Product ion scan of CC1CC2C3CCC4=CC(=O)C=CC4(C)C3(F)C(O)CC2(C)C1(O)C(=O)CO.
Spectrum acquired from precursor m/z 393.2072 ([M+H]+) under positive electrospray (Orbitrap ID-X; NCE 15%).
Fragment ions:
dominant, 30-100%: 355.1900 [C22H27O4+] 237.1274 [C17H17O+] 337.1795 [C22H25O3+] 319.1691 [C22H23O2+] 147.0804 [C10H11O+] 291.1743 309.1849 [C21H25O2+] 279.1743 [C20H23O+] 373.2007 [C22H29O5+] 277.1586 [C20H21O+]
intermediate, 5-30%: 177.0911 [C11H13O2+] 161.0961 [C11H13O+] 171.0805 [C12H11O+] 307.1700 [C18H24FO3+] 185.0961 [C13H13O+] 149.0961 [C10H13O+] 301.1587 173.0960 [C12H13O+] 253.1219 [C17H17O2+] 239.1432 [C17H19O+]
